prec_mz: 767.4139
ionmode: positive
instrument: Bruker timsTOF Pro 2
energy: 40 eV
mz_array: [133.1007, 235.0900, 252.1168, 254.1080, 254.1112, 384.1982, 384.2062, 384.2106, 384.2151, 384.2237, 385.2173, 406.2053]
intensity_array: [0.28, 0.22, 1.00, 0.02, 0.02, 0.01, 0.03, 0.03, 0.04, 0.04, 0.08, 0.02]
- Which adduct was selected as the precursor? [2M+H]+
- So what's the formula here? C22H29N3OS
- Assigned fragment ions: 252.1168 C12H18N3OS+, 235.0900 C12H15N2OS+, 133.1007 C10H13+
- Functional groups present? urea; benzene ring; piperidine; thiazole
- What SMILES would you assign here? Cc1ccc(C(C)NC(=O)N2CCC(c3nc4c(s3)CCC4)CC2)cc1C
- What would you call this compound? 4-{4H,5H,6H-cyclopenta[d][1,3]thiazol-2-yl}-N-[1-(3,4-dimethylphenyl)ethyl]piperidine-1-carboxamide
